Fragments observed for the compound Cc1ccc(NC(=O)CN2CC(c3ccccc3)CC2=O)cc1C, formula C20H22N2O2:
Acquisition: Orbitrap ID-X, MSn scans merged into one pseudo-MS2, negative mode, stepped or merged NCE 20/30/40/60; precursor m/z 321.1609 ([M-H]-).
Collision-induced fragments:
{"mz_array": [44.998, 118.066, 120.082, 177.103, 321.161], "intensity_array": [42, 52, 927, 1000, 230]}
